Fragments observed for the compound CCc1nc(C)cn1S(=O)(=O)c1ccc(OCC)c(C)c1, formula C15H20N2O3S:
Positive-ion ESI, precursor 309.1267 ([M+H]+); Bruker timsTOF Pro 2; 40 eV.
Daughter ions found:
- minor (below 5%): 199.043 [C9H11O3S+],109.076 [C6H9N2+],95.050
- intermediate (5-30%): 163.087,151.076,120.057 [C8H8O+],117.070 [C9H9+],115.055 [C9H7+],107.086 [C8H11+],107.049 [C7H7O+],106.042 [C7H6O+],105.070 [C8H9+],105.034 [C7H5O+],77.039 [C6H5+]
- dominant (above 30% of base peak): 135.081 [C9H11O+],123.044,91.055 [C7H7+],79.055 [C6H7+]
CCS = 173.6
